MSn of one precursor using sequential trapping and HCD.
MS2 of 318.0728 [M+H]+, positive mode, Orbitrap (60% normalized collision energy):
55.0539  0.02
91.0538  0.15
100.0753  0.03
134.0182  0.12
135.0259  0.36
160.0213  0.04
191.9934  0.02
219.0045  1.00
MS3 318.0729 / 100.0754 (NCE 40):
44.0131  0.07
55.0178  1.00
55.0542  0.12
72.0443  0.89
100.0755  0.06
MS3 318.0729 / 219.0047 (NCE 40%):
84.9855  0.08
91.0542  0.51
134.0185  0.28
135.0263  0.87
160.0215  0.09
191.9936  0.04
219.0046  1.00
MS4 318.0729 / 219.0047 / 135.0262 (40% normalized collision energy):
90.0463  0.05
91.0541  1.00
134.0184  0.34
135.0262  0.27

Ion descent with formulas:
C15H16N3OS2+, minus C10H6N2S2 gives C5H10NO+
C15H16N3OS2+, minus C5H9NO gives C10H7N2S2+
1. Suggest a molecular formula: C15H15N3OS2
2. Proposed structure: O=C(NC(=S)Nc1nc(-c2ccccc2)cs1)C1CCC1
